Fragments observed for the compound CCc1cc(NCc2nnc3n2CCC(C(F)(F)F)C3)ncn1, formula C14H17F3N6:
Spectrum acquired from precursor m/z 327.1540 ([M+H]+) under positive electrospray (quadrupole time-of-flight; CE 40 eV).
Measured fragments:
strong (>30%): 136.088 [C7H10N3+]
medium (5-30%): 192.075 [C7H9F3N3+] 204.075 [C8H9F3N3+]
weak (<5%): 121.064 124.087 [C6H10N3+]
Collision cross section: 179.5
